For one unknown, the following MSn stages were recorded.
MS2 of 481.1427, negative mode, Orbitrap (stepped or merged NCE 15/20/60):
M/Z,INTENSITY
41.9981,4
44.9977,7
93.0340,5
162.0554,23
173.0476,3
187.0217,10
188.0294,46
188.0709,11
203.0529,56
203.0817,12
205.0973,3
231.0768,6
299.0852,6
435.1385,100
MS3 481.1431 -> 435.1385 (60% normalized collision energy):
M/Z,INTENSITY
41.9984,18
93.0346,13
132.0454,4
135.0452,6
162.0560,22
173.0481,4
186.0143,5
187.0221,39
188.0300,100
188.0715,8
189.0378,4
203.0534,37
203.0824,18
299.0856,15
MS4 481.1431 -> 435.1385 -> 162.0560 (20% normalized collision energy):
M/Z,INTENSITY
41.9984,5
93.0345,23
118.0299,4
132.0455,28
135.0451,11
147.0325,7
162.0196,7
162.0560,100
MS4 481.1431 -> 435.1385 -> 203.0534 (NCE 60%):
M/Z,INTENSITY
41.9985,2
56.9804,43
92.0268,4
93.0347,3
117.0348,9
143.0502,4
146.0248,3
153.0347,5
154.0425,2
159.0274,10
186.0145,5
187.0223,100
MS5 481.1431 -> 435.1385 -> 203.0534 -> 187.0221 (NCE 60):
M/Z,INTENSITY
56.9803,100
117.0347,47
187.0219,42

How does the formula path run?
C25H25N2O6S- -(CH2O2)-> C24H23N2O4S- -(C15H15NO2S)-> C9H8NO2-
C25H25N2O6S- -(CH2O2)-> C24H23N2O4S- -(C12H12N2O3)-> C12H11OS- -(CH4)-> C11H7OS-
Which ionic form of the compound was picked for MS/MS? [M+HCOO]-. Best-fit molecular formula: C24H24N2O4S. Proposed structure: O(C)c1ccc(-c2cc(C(=O)N3CCN(C(=O)c4cccc(O)c4)CC3)sc2C)cc1.
